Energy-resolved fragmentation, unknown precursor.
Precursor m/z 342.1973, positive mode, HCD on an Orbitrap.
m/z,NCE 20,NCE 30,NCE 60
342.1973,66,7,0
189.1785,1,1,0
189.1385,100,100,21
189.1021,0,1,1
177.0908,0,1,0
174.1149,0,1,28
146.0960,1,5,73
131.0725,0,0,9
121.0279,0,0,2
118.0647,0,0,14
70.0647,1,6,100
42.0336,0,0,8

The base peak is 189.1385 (C12H17N2+) when the collision energy is low and 70.0647 (C4H8N+) when it is high.
Ionized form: [M+H]+. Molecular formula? C20H24FN3O. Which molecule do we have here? N-(4-fluorophenyl)-3-[4-(2-methylphenyl)piperazin-1-yl]propanamide. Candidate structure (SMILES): Cc1ccccc1N1CCN(CCC(=O)Nc2ccc(F)cc2)CC1.
